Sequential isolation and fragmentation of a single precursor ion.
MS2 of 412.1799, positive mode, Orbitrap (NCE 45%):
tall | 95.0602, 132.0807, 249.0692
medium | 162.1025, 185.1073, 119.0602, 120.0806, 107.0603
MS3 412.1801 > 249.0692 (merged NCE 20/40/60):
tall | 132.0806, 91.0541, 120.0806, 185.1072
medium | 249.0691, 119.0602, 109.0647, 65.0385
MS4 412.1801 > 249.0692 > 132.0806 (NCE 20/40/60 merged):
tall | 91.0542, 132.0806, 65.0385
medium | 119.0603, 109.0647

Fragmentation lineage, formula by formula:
C21H26N5O2S+ -(C9H13N3)-> C12H13N2O2S+ -(C3H3NO2S)-> C9H10N+
Note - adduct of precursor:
[M+H]+
Formula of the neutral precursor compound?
C21H25N5O2S
Any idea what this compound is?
1-{[3,5-DIMETHYL-1-(4-METHYLPHENYL)-1H-PYRAZOL-4-YL]SULFONYL}-4-(PYRIDIN-2-YL)PIPERAZINE
Identify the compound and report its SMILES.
Cc1ccc(-n2nc(C)c(S(=O)(=O)N3CCN(c4ccccn4)CC3)c2C)cc1
